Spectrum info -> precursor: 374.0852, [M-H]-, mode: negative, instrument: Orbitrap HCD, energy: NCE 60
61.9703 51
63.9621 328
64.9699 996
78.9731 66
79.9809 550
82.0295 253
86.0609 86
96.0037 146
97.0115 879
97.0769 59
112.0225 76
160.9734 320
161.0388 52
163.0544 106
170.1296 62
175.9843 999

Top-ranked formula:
C14H21N3O5S2
Structure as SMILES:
Cc1sc(C(=O)O)cc1S(=O)(=O)N1CCN(CC(=O)NCC)CC1
